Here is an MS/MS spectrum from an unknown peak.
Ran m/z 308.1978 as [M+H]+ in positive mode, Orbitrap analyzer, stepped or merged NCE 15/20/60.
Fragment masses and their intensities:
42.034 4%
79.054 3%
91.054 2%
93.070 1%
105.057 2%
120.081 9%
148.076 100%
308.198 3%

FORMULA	C16H25N3O3
SMILES	CN(C)c1ccc(C(=O)NCCCCCCC(=O)NO)cc1
